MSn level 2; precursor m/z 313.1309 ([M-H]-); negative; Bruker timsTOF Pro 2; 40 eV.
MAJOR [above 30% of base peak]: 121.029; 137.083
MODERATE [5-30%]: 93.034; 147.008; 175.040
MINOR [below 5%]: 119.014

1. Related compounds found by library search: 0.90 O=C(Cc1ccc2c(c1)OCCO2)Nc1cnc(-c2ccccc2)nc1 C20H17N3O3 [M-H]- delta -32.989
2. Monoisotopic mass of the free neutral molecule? 314.1379
3. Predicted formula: C16H18N4O3
4. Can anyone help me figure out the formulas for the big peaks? 175.040 C10H7O3-; 147.008 C8H3O3-; 137.083 C6H9N4-; 121.029 C7H5O2-; 93.034 C6H5O-
5. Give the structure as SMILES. c1(CC(=O)Nc2nnc3n2CCCC3)ccc2c(c1)OCCO2
